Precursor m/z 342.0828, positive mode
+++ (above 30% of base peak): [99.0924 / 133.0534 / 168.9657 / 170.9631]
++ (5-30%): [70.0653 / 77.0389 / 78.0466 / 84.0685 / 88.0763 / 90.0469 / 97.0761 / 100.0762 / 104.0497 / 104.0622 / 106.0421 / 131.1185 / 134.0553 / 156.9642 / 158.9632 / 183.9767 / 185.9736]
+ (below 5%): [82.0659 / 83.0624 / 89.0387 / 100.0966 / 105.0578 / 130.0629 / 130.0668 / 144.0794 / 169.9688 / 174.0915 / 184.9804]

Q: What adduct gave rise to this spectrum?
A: [M+H]+
Q: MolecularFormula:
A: C14H20BrN3O2
Q: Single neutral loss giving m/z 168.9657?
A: C7H15N3O2
Q: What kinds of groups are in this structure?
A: amide, alcohol, tertiary amine, benzene ring, piperazine, aryl bromide
Q: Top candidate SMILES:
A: NC(=O)C(c1ccc(Br)cc1)N1CCN(CCO)CC1
Q: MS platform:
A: Bruker timsTOF Pro 2
Q: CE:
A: 60 eV
Q: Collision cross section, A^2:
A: 172.8
